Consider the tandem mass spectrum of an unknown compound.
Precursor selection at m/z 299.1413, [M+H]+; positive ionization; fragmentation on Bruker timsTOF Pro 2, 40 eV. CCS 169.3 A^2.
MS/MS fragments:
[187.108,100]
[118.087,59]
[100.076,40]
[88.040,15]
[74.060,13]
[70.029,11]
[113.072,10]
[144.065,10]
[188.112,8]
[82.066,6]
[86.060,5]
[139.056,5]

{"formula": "C14H19FN2O4", "smiles": "c1cc(F)cc(OCCNC(=O)N2CCOC(CO)C2)c1"}
